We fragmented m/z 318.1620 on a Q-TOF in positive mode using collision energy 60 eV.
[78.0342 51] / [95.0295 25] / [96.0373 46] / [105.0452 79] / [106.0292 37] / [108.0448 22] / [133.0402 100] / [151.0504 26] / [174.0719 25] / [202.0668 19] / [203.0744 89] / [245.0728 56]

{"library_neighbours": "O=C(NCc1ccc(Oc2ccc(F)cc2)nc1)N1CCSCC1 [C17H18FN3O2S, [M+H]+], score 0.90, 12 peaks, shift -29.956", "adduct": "[M+H]+", "neutral_mass": "317.1540", "formula": "C17H20FN3O2", "groups": "urea; benzene ring; pyridine; aryl fluoride", "smiles": "CCN(CC)C(=O)NCc1ccc(Oc2ccc(F)cc2)nc1", "name": "3,3-diethyl-1-{[6-(4-fluorophenoxy)pyridin-3-yl]methyl}urea"}
